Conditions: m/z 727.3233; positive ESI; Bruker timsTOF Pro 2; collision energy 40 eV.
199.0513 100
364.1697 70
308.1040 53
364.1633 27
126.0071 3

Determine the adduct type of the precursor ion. [2M+H]+. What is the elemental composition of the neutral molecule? C21H21N3O3. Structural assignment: CC(C)(C)c1ccc(O)c(NC(=O)c2cccc(Oc3cnccn3)c2)c1.
